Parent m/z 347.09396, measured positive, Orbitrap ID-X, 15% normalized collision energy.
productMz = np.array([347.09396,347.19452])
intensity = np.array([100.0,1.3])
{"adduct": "[M+H]+", "neutral_mass": "346.0873", "formula": "C21H15ClN2O"}
